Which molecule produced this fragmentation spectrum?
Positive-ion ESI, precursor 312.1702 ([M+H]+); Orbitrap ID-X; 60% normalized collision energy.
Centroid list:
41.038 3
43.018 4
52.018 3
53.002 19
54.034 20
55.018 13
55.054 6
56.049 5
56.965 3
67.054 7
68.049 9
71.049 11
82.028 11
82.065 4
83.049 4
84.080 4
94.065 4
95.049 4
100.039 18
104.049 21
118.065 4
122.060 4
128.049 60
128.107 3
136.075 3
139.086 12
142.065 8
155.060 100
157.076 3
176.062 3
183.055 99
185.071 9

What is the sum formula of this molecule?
C18H21N3O2
Report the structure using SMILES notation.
N(CC)(CC1CCCO1)C(=O)c1cnc(-c2ccccc2)nc1
